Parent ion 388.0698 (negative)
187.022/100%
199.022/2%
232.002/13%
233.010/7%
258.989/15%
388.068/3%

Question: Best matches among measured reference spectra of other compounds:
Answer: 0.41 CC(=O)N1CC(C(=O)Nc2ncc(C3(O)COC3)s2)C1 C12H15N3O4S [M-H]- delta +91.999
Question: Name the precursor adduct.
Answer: [M-H]-
Question: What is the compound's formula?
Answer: C14H14F3N5O3S
Question: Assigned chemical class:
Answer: Organoheterocyclic compounds / Triazolopyridazines
Question: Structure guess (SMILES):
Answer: FC(F)(F)c1nnc2ccc(SCC(=O)N3CCC(C(=O)O)CC3)nn12
Question: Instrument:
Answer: Orbitrap ID-X
Question: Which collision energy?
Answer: 20% (normalized)
